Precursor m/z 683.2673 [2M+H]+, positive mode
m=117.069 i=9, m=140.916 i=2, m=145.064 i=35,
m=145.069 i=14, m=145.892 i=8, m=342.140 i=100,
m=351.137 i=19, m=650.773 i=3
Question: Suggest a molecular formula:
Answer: C19H20ClN3O
Question: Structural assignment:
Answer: O=C(c1cccc2c1CCC2)N1CCN(c2ncccc2Cl)CC1
Question: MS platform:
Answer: Bruker timsTOF Pro 2
Question: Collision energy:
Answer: 20/40/60 eV combined
Question: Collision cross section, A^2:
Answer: 261.3
